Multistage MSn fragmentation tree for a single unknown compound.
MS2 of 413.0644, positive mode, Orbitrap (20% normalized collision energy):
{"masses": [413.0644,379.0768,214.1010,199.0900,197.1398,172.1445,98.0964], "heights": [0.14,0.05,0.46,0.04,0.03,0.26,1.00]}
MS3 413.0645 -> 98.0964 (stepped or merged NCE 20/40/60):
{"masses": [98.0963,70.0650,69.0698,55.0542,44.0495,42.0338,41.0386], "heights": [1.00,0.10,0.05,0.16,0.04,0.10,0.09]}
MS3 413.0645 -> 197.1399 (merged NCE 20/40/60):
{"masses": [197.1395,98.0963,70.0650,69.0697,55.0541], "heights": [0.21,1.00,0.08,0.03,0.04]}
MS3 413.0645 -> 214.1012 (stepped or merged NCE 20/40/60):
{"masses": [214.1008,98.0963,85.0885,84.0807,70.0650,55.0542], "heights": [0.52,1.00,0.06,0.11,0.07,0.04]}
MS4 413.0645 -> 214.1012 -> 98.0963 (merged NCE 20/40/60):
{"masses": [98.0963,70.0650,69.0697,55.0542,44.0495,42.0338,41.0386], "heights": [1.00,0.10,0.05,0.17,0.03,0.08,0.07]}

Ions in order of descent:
C16H22BrN4O2S+ -(C10H10BrN3O2S)-> C6H12N+
C16H22BrN4O2S+ -(C7H6BrNO)-> C9H16N3OS+ -(C3H4N2OS)-> C6H12N+
Adduct	[M+H]+
Formula	C16H21BrN4O2S
Smiles	O=C(CCN1CCCCC1)NNC(=S)NC(=O)c1ccc(Br)cc1
